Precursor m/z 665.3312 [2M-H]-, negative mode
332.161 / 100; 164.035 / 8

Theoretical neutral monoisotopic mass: 333.1689. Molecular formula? C17H23N3O4. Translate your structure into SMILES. Cc1cc(O)cc(=O)n1CC(=O)N1CCC2(CCN(C)C2=O)CC1. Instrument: Bruker timsTOF Pro 2. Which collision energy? 40 eV. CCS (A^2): 239.6.
